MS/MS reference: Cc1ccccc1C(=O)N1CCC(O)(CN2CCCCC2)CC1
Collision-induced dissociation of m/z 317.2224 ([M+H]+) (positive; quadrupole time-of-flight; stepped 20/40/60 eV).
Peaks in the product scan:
tall, above 30% of base peak	91.0549 [C7H7+]	119.0497 [C8H7O+]	317.2231 [C19H29N2O2+]
medium, 5-30%	214.1231 [C14H16NO+]	299.2125 [C19H27N2O+]
short, below 5%	96.0814 [C6H10N+]	98.0973 [C6H12N+]	181.1705 [C11H21N2+]
Ion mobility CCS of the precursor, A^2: 184.0
